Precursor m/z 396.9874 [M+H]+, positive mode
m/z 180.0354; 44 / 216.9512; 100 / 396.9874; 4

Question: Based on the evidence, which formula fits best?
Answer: C15H13IN2OS
Question: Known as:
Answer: 2-{[(3-IODOPHENYL)METHYL]SULFANYL}-5-METHOXY-1H-1,3-BENZODIAZOLE
Question: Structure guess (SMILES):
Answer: COc1ccc2nc(SCc3cccc(I)c3)[nH]c2c1
Question: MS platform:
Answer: Orbitrap ID-X
Question: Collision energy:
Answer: NCE 30
